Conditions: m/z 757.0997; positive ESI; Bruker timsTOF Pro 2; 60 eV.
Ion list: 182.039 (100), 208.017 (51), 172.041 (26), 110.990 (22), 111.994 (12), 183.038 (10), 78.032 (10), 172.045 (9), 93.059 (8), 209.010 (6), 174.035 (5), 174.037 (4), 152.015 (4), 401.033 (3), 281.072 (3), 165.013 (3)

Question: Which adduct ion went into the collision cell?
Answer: [2M+H]+
Question: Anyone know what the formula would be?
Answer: C15H14N4O4S2
Question: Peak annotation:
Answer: 208.017 C8H6N3O2S+, 182.039 C7H8N3OS+, 110.990 C5H3OS+, 93.059 C6H7N+
Question: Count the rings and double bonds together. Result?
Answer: 11
Question: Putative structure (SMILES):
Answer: CS(=O)(=O)c1cccc(NC(=O)NCc2noc(-c3cccs3)n2)c1
